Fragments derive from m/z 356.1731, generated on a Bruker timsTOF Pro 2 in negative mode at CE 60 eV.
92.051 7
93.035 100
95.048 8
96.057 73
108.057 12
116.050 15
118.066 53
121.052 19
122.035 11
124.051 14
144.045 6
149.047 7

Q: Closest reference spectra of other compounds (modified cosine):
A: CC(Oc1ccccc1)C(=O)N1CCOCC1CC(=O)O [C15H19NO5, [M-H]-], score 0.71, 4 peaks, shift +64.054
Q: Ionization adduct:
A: [M-H]-
Q: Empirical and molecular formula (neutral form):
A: C18H23N5O3
Q: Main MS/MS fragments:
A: 121.052 C5H5N4-; 118.066 C8H8N-; 96.057 C4H6N3-
Q: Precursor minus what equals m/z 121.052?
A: C13H17NO3
Q: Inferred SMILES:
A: Cc1n[nH]c(C2CN(C(=O)c3ccccc3N3CCOCC3)CCO2)n1
